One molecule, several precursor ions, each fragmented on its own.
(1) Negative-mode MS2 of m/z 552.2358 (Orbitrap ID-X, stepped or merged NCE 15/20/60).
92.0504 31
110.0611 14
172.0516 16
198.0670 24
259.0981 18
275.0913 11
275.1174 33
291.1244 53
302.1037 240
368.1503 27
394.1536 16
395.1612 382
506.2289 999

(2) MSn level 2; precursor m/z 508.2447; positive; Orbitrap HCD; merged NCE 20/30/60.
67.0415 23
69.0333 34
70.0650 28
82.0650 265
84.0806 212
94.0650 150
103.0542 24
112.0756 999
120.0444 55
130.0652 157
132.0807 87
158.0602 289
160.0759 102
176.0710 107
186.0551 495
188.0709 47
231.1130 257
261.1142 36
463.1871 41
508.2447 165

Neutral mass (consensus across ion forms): 507.2376 from 552.2358 as [M+HCOO]-, 507.2374 from 508.2447 as [M+H]+
formula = C29H29N7O2
fragments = from the [M+H]+ precursor, 231.1130 C13H15N2O2+, 186.0551 C11H8NO2+, 158.0602 C10H8NO+, 112.0756 C6H10NO+, 82.0650 C5H8N+
name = JNK-IN-8
smiles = Cc1cc(NC(=O)c2cccc(NC(=O)C=CCN(C)C)c2)ccc1Nc1nccc(-c2cccnc2)n1
